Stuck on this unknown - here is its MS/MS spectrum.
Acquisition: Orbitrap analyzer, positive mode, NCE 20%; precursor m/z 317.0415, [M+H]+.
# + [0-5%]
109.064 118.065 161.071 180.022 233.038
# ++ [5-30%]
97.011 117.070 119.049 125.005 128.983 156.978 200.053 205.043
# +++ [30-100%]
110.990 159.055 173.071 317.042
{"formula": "C15H12N2O2S2", "smiles": "o1c(SCC(=O)c2cccs2)nnc1-c1cccc(C)c1"}
